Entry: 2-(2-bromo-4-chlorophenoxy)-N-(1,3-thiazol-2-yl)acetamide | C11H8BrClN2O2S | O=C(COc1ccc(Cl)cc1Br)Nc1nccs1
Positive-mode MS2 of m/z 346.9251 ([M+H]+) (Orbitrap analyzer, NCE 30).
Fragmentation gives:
strong (>30%): 100.0084 101.0162 113.0162 142.0190
medium (5-30%): 109.0442 126.9955 141.0112 218.9204 [C7H5BrClO+] 346.9247 [C11H9BrClN2O2S+]
weak (<5%): 99.0131 110.0477 328.9142 [C11H7BrClN2OS+]
